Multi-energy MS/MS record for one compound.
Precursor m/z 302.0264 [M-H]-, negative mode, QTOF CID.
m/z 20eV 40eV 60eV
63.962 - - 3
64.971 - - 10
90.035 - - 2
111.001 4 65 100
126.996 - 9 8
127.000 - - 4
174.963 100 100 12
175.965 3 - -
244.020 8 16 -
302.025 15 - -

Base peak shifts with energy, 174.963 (C6H4ClO2S-) first, then 111.001 (C6H4Cl-) at the top of the ramp.
{"fragments": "244.020 C10H11ClNO2S-, 174.963 C6H4ClO2S-, 111.001 C6H4Cl-, 64.971 HO2S-", "formula": "C12H14ClNO4S", "smiles": "O=C(O)CN(CC1CC1)S(=O)(=O)c1cccc(Cl)c1", "name": "2-[N-(cyclopropylmethyl)-3-chlorobenzenesulfonamido]acetic acid"}
